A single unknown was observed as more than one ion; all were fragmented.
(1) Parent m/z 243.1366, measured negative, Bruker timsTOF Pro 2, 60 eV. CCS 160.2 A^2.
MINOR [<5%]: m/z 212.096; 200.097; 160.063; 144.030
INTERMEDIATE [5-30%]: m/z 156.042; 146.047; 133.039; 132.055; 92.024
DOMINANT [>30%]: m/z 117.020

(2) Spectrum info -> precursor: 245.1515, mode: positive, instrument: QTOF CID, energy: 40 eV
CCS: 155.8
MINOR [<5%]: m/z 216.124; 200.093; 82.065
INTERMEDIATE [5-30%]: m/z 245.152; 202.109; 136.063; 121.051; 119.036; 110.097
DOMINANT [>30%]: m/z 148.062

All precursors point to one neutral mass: 244.1439 from 243.1366 as [M-H]-; 244.1442 from 245.1515 as [M+H]+.
{"formula": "C12H16N6", "fragments": "from the [M-H]- precursor, 212.096 C11H10N5-, 146.047 C6H4N5-, 144.030 C6H2N5-, 133.039 C5H3N5-, 117.020 C5HN4-", "smiles": "c1nc(N2CCC3(CCNC3)C2)c2[nH]cnc2n1", "name": "6-{2,7-diazaspiro[4.4]nonan-2-yl}-7H-purine"}
